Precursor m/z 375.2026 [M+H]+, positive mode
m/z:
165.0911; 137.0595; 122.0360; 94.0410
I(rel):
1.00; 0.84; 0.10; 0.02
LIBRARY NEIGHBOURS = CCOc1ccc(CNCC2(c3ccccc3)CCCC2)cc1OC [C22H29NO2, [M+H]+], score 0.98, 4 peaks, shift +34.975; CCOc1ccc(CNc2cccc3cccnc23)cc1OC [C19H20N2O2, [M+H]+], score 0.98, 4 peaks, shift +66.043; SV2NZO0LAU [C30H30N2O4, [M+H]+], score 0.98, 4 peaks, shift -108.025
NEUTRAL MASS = 374.1954
FORMULA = C19H26N4O4
SMILES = CCOc1ccc(CNC(=O)N2CCCC(c3nc(C)no3)C2)cc1OC
INSTRUMENT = Orbitrap ID-X
COLLISION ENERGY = stepped or merged NCE 15/20/60
